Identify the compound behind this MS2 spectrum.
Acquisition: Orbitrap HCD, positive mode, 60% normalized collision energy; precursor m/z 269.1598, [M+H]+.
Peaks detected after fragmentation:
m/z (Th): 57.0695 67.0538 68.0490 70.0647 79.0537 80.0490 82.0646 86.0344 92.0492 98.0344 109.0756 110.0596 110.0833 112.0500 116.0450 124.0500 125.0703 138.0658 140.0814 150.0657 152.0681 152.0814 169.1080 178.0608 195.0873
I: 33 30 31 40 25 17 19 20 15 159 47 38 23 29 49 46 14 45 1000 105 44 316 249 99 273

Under [M+H]+, neutral M equals 269.1598 - 1.0073 = 268.1525 Da.
Mass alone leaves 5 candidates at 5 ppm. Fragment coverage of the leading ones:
C7H21ClN8O -0.6 ppm, 16%
C11H24O7 +1.2 ppm, 1%
C12H23ClF2N2 +2.8 ppm, 3%
C10H22F2N4S -3.0 ppm, 6%
C12H20N4O3 -3.8 ppm, 95%
Formula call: C12H20N4O3 | -3.8 ppm | RDBE 5
Taking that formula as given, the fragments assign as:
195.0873 C8H11N4O2+, loss of C4H10O
169.1080 C7H13N4O+, loss of a Boc group, as isobutene + CO2 (C5H8O2)
152.0814 C7H10N3O+, loss of C5H11NO2
140.0814 C6H10N3O+, loss of C6H11NO2
98.0344 C3H4N3O+, loss of C9H17NO2
Proposed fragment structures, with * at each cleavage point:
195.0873 *C(=O)N1CCCC(c2n[nH]c(=O)[nH]2)C1
169.1080 *N1CCCC(c2n[nH]c(=O)[nH]2)C1
152.0814 *CCCC(C*)c1n[nH]c(=O)[nH]1
98.0344 *C(*)c1n[nH]c(=O)[nH]1
Candidate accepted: [nH]1c(C2CCCN(C(=O)OC(C)(C)C)C2)n[nH]c1=O, C12H20N4O3.
